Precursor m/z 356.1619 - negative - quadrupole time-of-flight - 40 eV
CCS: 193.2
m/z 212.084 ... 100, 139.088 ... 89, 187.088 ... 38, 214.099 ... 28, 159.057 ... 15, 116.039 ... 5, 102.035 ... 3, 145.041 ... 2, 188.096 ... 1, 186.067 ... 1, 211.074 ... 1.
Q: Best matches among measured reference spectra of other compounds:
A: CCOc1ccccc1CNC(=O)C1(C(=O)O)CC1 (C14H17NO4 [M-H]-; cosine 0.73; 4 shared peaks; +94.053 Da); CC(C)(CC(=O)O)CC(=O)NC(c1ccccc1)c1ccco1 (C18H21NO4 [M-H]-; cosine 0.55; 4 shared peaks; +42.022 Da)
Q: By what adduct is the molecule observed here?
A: [M-H]-
Q: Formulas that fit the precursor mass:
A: C19H23N3O4 (+0.9 ppm), C11H27N5O6S (+2.7 ppm), C19H26ClF2NO (+5.8 ppm); 55 CHNOPSFCl formulas within 10 ppm
Q: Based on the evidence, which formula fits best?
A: C19H23N3O4
Q: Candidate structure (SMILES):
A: CC(C)(C)Cc1nc(-c2cccc(C(=O)N3CCCC3C(=O)O)c2)no1
